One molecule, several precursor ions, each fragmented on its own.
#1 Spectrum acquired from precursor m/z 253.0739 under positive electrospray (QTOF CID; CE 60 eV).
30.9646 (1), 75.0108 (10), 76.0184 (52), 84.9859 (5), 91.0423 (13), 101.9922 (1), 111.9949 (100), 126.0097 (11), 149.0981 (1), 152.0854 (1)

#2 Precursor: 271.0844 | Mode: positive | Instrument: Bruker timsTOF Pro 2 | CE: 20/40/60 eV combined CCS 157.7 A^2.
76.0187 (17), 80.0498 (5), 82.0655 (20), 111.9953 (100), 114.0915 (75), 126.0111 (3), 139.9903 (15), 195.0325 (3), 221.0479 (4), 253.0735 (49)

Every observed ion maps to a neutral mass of 270.0772 from 253.0739 as [M+H-H2O]+; 270.0771 from 271.0844 as [M+H]+.
Formula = C12H15ClN2O3
Fragments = from the [M+H-H2O]+ precursor, 111.9949 C5H3ClN+, 91.0423 C6H5N+, 76.0184 C5H2N+, 75.0108 C5HN+
Smiles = COC1CC(CO)N(C(=O)c2ccc(Cl)cn2)C1
